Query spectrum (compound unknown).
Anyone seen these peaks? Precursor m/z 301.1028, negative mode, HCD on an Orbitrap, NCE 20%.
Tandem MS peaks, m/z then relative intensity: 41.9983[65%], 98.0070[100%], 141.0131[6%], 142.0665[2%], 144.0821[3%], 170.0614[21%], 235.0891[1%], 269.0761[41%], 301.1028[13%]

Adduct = [M-H]-
Neutral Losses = CH4O (methanol) to 269.0761
Formula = C16H18N2O2S
Smiles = COC1(CNC(=O)Nc2cccs2)Cc2ccccc2C1
